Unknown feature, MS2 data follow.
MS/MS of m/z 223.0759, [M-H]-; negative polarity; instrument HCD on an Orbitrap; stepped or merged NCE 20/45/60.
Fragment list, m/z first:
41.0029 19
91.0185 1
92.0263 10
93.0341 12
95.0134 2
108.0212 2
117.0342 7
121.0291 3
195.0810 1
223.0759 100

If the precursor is [M-H]-, then M = 223.0759 + 1.0073 = 224.0832 Da.
8 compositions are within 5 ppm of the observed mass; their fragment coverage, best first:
C5H10F2N6O2 -0.7 ppm, 100%
C15H12O2 -2.5 ppm, 100%
C6H14FN4O2P -3.0 ppm, 98%
C8H9FN6O +4.4 ppm, 85%
C10H12F4O +3.3 ppm, 71%
Equal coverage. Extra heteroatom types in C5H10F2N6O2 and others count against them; C15H12O2 stands (-2.5 ppm, RDBE 10).
Interpreting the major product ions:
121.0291 C7H5O2-, loss of C8H6
117.0342 C8H5O-, loss of C7H6O
93.0341 C6H5O-, loss of C9H6O
92.0263 C6H4O-, loss of C9H7O
Cleaved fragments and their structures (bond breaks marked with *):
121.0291 *C(=O)c1ccc(O)cc1
93.0341 *c1ccc(O)cc1
92.0263 *c1ccc(O)cc1
The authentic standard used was 4'-Hydroxychalcone, C15H12O2, SMILES c1cc(C(=O)C=Cc2ccccc2)ccc1O.
